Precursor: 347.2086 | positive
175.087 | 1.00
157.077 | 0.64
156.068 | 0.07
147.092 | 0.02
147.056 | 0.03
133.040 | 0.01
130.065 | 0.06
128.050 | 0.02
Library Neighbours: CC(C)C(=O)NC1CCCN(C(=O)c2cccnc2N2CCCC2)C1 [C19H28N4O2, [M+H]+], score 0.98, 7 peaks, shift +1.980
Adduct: [M+H]+
Neutral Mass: 346.2005
Candidate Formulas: C15H27FN4O4 (-0.9 ppm), C18H26N4O3 (+2.4 ppm), C17H31ClN2O3 (-2.9 ppm), C16H28F2N4S (+3.0 ppm), C15H30N4O3S (-7.3 ppm); 26 CHNOPSFCl formulas within 10 ppm
Formula: C18H26N4O3
Fragments: 175.087 C10H11N2O+, 157.077 C10H9N2+, 156.068 C10H8N2+
Groups: amide; carbamate; pyridine; piperidine; pyrrolidine
Smiles: CCOC(=O)N1CCC(NC(=O)c2cccnc2N2CCCC2)CC1
Instrument: Bruker timsTOF Pro 2
Collision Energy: 40 eV
Ccs: 190.5
